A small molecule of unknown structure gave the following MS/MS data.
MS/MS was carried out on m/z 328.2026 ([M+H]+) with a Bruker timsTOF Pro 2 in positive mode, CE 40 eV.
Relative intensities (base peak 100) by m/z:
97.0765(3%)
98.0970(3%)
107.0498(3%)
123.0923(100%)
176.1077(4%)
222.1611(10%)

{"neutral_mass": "327.1947", "formula": "C19H25N3O2", "groups": "amide; benzene ring; pyrazole", "smiles": "Cc1cc(C)n(C(C)C(=O)N2Cc3ccccc3OC(C)(C)C2)n1"}
